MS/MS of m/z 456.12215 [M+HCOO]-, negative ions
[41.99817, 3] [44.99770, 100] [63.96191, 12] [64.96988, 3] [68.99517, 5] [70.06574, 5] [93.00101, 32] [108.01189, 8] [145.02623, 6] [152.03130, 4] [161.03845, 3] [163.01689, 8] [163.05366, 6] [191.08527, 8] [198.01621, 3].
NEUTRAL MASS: 411.1240
FORMULA: C16H21F4N3O3S
SMILES: S(=O)(=O)(CC)N1CCC(NC(=O)NCc2ccc(F)cc2C(F)(F)F)CC1
INSTRUMENT: Orbitrap ID-X
COLLISION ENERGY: NCE 60%
